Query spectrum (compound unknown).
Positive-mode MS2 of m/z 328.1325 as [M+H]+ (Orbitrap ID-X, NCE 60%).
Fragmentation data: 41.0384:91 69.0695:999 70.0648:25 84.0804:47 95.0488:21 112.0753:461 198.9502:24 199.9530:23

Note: [M+H]+ assumed; M = 328.1325 - 1.0073 = 327.1252 Da.
Elemental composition C14H21N3O4S (-0.2 ppm, RDBE 6), picked from 23 formulas within 5 ppm.
Observed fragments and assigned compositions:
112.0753 C6H10NO+, loss of C8H12N2O3S
84.0804 C5H10N+, loss of C9H12N2O4S; tetrahydropyridinium (piperidine type)
69.0695 C5H9+, loss of C9H13N3O4S
41.0384 C3H5+, loss of C11H17N3O4S
Hit: 3-((Dimethylsulfamoyl)amino)phenyl piperidine-1-carboxylate, C14H21N3O4S, C1CCCN(C(=O)Oc2cccc(NS(=O)(=O)N(C)C)c2)C1
